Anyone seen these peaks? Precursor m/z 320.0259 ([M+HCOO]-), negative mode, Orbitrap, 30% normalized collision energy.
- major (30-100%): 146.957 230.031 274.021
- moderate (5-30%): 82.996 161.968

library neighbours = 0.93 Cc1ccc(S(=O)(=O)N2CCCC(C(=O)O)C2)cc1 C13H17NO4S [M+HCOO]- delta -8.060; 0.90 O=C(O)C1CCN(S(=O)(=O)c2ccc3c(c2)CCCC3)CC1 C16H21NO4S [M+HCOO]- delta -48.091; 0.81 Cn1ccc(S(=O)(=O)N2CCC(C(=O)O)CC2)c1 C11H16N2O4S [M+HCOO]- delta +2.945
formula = C10H13NO4S2
precursor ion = C11H14NO6S2-
fragments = 274.021 C10H12NO4S2-, 230.031 C9H12NO2S2-, 161.968 C4H4NO2S2-, 146.957 C4H3O2S2-, 82.996 C4H3S-
smiles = O=C(O)C1CCN(S(=O)(=O)c2cccs2)CC1
